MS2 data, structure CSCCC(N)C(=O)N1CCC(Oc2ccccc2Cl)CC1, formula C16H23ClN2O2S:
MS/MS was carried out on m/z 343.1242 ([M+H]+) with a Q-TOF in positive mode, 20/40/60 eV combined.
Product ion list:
DOMINANT (30-100%): 84.0812 [C5H10N+]; 104.0536 [C4H10NS+]; 212.0842 [C11H15ClNO+]; 343.1244 [C16H24ClN2O2S+]
INTERMEDIATE (5-30%): 82.0656 [C5H8N+]; 295.1210 [C15H20ClN2O2+]
MINOR (0-5%): 139.0873 [C7H11N2O+]; 326.0973 [C16H21ClNO2S+]
CCS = 177.7
